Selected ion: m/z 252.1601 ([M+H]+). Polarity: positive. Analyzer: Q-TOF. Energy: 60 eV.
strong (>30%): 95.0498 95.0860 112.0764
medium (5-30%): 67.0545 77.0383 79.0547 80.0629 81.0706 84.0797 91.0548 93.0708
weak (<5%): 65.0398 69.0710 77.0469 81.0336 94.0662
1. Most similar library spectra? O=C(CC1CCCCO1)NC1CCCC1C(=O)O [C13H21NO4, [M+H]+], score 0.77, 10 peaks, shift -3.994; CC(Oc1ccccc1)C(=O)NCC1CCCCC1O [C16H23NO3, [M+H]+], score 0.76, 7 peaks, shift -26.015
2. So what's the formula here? C14H21NO3
3. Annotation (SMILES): O=C(CC1=CCCCC1)NC1CCCC1C(=O)O
